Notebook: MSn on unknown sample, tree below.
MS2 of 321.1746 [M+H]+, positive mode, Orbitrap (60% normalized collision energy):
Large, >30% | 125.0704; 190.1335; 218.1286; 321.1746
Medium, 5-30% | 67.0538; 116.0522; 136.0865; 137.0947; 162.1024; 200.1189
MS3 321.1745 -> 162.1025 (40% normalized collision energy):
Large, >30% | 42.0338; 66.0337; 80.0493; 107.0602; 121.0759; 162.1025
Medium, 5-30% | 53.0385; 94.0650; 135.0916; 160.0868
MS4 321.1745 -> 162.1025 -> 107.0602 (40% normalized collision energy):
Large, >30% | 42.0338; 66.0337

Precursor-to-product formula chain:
C16H25N4OS+ -(C7H13NOS)-> C9H12N3+ -(C3H5N)-> C6H7N2+
Composition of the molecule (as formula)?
C16H24N4OS
Enter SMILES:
Cc1cc(N2CCCC(C(=O)N3CCSCC3)C2)nc(C)n1
